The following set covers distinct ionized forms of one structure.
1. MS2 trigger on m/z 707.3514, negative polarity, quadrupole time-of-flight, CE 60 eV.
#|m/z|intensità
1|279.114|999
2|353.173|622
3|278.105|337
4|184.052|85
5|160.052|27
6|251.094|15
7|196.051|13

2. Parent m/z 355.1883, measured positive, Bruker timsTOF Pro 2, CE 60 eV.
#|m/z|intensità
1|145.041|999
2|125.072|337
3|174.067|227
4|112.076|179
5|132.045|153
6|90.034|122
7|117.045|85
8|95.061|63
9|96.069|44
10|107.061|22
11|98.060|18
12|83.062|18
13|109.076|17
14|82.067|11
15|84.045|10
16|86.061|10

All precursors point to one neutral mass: 354.1793 from 707.3514 as [2M-H]-, 354.1810 from 355.1883 as [M+H]+.
Which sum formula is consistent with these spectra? C18H22N6O2. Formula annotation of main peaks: from the [M+H]+ precursor, 174.067 C9H8N3O+, 145.041 C8H5N2O+, 132.045 C8H6NO+, 125.072 C6H9N2O+, 112.076 C6H10NO+. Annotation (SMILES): c12ccccc1nc(NCC1OCCN(C)C1c1ccnn1C)[nH]c2=O.
